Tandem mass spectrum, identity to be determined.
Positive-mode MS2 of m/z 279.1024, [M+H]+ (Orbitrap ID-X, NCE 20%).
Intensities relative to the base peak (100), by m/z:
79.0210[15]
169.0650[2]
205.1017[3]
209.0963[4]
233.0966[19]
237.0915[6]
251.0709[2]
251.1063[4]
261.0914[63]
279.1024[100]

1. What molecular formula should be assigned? C18H14O3
2. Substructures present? ketone, benzene ring
3. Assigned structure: Cc1cccc2c3c(ccc12)C1=C(C(=O)C3=O)C(C)CO1
4. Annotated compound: Dihydrotanshinone I
